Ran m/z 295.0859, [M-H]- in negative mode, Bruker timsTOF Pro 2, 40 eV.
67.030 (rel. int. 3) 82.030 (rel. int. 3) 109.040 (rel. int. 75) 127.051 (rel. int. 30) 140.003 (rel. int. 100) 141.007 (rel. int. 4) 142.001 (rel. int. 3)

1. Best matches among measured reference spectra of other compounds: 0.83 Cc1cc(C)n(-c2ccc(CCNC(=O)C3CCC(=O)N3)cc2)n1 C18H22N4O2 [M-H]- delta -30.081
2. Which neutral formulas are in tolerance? C14H17ClN2O3 (+1.4 ppm), C12H19ClF2N2S (+2.1 ppm), C12H13FN4O4 (+3.7 ppm), C20H12N2O (-6.0 ppm); 40 CHNOPSFCl formulas within 10 ppm
3. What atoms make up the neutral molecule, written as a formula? C14H17ClN2O3
4. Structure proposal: COc1ccc(CCNC(=O)C2CCC(=O)N2)c(Cl)c1
5. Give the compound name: N-[2-(2-chloro-4-methoxyphenyl)ethyl]-5-oxopyrrolidine-2-carboxamide
